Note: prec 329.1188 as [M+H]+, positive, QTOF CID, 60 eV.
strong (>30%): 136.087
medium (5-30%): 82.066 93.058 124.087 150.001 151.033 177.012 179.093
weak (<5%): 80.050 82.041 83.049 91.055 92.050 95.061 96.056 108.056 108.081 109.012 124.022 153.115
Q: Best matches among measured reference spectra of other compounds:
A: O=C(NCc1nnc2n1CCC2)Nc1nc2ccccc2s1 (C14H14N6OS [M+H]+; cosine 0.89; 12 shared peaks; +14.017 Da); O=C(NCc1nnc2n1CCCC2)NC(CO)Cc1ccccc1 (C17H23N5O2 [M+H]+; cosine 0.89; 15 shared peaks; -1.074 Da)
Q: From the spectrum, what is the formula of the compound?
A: C15H16N6OS
Q: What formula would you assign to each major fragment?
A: 179.093 C8H11N4O+, 177.012 C8H5N2OS+, 151.033 C7H7N2S+, 136.087 C7H10N3+, 124.087 C6H10N3+
Q: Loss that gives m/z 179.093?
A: C7H6N2S
Q: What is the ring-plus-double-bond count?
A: 11
Q: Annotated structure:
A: c1(CNC(=O)Nc2nc3ccccc3s2)nnc2n1CCCC2
